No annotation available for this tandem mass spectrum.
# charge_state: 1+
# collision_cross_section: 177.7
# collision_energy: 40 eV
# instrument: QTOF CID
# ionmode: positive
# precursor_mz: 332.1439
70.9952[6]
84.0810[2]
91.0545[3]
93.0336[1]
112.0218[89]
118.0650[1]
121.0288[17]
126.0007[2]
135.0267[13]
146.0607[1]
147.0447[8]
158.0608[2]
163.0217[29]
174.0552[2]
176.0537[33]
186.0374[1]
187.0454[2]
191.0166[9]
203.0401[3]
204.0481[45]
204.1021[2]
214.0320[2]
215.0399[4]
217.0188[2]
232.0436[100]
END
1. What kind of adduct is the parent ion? [M+H]+
2. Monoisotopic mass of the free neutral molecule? 331.1354
3. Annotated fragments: 232.0436 C12H10NO2S+, 215.0399 C12H9NOS+, 204.0481 C11H10NOS+, 203.0401 C11H9NOS+, 176.0537 C10H10NS+, 147.0447 C9H7O2+, 121.0288 C7H5O2+, 112.0218 C5H6NS+
4. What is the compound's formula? C17H21N3O2S
5. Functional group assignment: amide; primary amine; benzene ring; piperidine; thiazole
6. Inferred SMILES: Cc1nc(COc2cccc(C(=O)N3CCCC(N)C3)c2)cs1
